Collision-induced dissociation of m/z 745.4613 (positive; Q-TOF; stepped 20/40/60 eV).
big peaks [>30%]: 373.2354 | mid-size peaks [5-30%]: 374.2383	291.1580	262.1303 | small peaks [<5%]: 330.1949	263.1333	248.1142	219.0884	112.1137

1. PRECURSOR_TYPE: [2M+H]+
2. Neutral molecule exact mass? 372.2274
3. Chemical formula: C19H28N6O2
4. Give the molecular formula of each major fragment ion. 373.2354 C19H29N6O2+; 262.1303 C12H16N5O2+
5. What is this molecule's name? 1-cyclohexyl-5-oxo-N-[2-(piperazin-1-yl)pyrimidin-5-yl]pyrrolidine-3-carboxamide
6. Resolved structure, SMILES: O=C(Nc1cnc(N2CCNCC2)nc1)C1CC(=O)N(C2CCCCC2)C1
